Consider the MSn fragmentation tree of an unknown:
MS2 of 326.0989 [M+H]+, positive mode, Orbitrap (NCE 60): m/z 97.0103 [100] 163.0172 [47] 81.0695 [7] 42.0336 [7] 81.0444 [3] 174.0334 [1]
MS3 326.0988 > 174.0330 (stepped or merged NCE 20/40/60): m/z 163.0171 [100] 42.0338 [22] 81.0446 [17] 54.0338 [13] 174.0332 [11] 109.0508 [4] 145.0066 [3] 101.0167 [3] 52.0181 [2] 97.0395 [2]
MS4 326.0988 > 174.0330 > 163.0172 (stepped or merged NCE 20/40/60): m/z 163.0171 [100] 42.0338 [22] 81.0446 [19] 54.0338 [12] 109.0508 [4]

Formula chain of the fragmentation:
C14H20N3O2S2+ -(C9H12S)-> C5H8N3O2S+
1. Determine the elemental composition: C14H19N3O2S2
2. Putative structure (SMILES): Cn1cnc(S(=O)(=O)NCC2(c3cccs3)CCCC2)c1
